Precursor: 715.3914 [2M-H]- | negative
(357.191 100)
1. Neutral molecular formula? C19H26N4O3
2. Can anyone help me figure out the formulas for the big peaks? 357.191 C19H25N4O3-
3. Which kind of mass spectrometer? Bruker timsTOF Pro 2
4. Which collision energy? 20/40 eV combined
5. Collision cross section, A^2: 266.9
